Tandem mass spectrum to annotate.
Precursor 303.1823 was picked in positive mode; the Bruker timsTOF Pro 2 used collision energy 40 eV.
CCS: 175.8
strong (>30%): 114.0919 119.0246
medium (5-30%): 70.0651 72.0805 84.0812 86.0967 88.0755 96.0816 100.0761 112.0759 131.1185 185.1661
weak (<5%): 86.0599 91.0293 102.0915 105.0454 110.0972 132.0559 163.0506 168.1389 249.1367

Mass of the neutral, [M+H]+ basis: 303.1823 - 1.0073 = 302.1750 Da
Searched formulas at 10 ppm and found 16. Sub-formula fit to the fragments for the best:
C13H23FN4O3 -1.3 ppm, 58%
C16H22N4O2 +2.5 ppm, 97%
C13H26N4O2S -8.7 ppm, 58%
Record: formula C16H22N4O2; mass accuracy +2.5 ppm; RDBE 8; chosen by fragment support.
Given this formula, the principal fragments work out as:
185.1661 C10H21N2O+, loss of C6H2N2O
131.1185 C6H15N2O+, loss of C10H8N2O
119.0246 C6H3N2O+, loss of C10H20N2O
114.0919 C6H12NO+, loss of C10H11N3O
112.0759 C6H10NO+, loss of C10H13N3O
100.0761 C5H10NO+, loss of C11H13N3O; methylene-morpholinium
88.0755 C4H10NO+, loss of C12H13N3O
86.0967 C5H12N+, loss of C11H11N3O2
72.0805 C4H10N+, loss of C12H13N3O2
In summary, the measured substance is CN1CCOC(CN(CC2CC2)C(=O)c2c[nH]c(C#N)c2)C1, of composition C16H22N4O2.
